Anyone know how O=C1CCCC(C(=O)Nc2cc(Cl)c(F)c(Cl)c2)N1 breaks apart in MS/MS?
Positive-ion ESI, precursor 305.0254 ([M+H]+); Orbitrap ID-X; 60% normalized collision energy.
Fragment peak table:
55.018 999 C3H3O+
55.054 87 C4H7+
70.065 355 C4H8N+
98.060 440 C5H8NO+
